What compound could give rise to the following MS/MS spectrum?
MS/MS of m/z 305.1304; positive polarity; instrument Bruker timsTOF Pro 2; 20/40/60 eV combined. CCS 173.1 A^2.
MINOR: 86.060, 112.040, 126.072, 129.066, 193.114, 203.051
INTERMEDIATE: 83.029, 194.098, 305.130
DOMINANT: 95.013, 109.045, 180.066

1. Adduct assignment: [M+H]+
2. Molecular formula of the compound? C16H17FN2O3
3. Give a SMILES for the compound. c1(CNC(=O)CCCNC(=O)c2ccco2)ccc(F)cc1
